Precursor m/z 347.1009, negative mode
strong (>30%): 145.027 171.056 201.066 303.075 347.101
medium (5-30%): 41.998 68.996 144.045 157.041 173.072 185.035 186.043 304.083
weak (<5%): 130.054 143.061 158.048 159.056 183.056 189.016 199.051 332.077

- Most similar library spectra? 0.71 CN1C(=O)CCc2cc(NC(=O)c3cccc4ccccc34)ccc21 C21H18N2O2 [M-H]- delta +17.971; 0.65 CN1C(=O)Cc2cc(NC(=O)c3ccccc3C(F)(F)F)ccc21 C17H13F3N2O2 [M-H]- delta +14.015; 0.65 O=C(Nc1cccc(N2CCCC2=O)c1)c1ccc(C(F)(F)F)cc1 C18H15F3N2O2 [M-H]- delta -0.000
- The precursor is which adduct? [M-H]-
- State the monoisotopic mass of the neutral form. 348.1086
- What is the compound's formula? C18H15F3N2O2
- Major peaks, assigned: 303.075 C16H10F3N2O-; 201.066 C11H9N2O2-; 171.056 C10H7N2O-; 157.041 C9H5N2O-; 145.027 C7H4F3-
- Identify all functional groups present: amide, lactam, benzene ring, trifluoromethyl
- Output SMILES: CN1C(=O)CCc2cc(NC(=O)c3ccc(C(F)(F)F)cc3)ccc21
- MS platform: Orbitrap ID-X, MSn scans merged into one pseudo-MS2
- Which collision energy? NCE 20/40/45/60 merged
